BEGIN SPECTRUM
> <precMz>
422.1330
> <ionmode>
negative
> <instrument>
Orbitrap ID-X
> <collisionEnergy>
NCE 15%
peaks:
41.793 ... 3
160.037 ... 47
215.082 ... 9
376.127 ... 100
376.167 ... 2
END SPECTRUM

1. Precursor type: [M+HCOO]-
2. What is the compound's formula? C19H18F3N3O2
3. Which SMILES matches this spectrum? O=C(NCC1CC(=O)N(c2ccccc2)C1)Nc1ccccc1C(F)(F)F
